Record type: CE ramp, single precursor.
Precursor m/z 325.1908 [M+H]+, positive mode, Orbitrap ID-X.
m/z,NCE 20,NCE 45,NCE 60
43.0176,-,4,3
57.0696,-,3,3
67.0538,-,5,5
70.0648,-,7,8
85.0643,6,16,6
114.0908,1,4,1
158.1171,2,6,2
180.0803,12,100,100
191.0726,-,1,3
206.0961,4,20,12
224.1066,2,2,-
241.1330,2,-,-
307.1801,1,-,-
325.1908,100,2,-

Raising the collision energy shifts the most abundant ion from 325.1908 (C20H25N2O2+) to 180.0803 (C13H10N+).
Question: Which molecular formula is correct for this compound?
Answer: C20H24N2O2
Question: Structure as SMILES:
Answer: OC(CNCC1CCCO1)Cn1c2ccccc2c2ccccc21
Question: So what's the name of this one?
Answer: 1-(9H-carbazol-9-yl)-3-[(tetrahydro-2-furanylmethyl)amino]-2-propanol
